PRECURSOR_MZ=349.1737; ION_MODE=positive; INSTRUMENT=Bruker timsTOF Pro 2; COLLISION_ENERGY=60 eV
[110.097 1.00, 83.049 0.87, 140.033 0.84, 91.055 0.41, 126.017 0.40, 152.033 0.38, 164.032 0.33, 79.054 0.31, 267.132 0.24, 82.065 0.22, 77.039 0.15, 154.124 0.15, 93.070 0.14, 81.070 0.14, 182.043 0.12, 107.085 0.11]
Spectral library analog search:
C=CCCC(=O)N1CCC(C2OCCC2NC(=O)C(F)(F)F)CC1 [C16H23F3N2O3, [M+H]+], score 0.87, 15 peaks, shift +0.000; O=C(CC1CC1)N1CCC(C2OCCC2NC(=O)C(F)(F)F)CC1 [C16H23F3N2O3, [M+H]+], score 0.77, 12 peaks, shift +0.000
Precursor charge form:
[M+H]+
Formula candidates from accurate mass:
C16H23F3N2O3 (+1.0 ppm), C13H28Cl2F2N4 (+1.5 ppm), C14H25F5N2S (+1.6 ppm), C13H24N4O7 (+5.5 ppm); 53 CHNOPSFCl formulas within 10 ppm
Which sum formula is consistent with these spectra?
C16H23F3N2O3
Does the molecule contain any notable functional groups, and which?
amide; piperidine; trifluoromethyl
Write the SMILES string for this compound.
CC1CC1C(=O)N1CCC(C2OCCC2NC(=O)C(F)(F)F)CC1
Chemical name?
rac-2,2,2-trifluoro-N-[(2R,3S)-2-[1-(2-methylcyclopropanecarbonyl)piperidin-4-yl]oxolan-3-yl]acetamide
